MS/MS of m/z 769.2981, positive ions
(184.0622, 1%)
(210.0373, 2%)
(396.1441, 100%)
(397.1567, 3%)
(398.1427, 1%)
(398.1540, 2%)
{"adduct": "[2M+Na]+", "formula": "C21H19N5O2", "fragments": "396.1441 C21H19N5NaO2+", "smiles": "COc1ccc2cc(C(C)C(=O)Nc3nnc(-c4ccccn4)[nH]3)ccc2c1", "name": "(2S)-2-(6-methoxynaphthalen-2-yl)-N-[5-(pyridin-2-yl)-4H-1,2,4-triazol-3-yl]propanamide", "instrument": "Bruker timsTOF Pro 2", "collision_energy": "60 eV", "ccs": "264.0"}
